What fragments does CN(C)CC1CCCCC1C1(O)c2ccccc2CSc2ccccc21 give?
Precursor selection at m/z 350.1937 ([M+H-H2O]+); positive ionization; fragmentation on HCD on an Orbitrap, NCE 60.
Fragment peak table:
{"mass_to_charge": [58.0648,84.0802,91.0537,110.0959,123.0259,124.1116,129.0693,178.0772,179.0850,204.0929,211.0570,215.0856,222.0492,223.0573,229.1008],
 "intensity": [100,16,11,20,15,21,15,67,18,14,20,10,21,29,11]}
